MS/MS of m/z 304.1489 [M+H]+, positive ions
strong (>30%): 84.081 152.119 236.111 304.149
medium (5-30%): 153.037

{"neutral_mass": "303.1405", "candidate_formulas": "C15H26ClNOS (-2.4 ppm), C16H21N3OS (+3.6 ppm), C18H19F2NO (-6.1 ppm), C10H21ClF3N5 (-7.0 ppm); 29 CHNOPSFCl formulas within 10 ppm", "formula": "C16H21N3OS", "fragments": "236.111 C13H18NOS+; 152.119 C8H14N3+; 84.081 C5H10N+", "name": "1-[3-(1H-pyrazol-1-yl)piperidin-1-yl]-4-(thiophen-2-yl)butan-1-one", "smiles": "O=C(CCCc1cccs1)N1CCCC(n2cccn2)C1", "instrument": "Bruker timsTOF Pro 2", "collision_energy": "20 eV", "ccs": "167.8"}
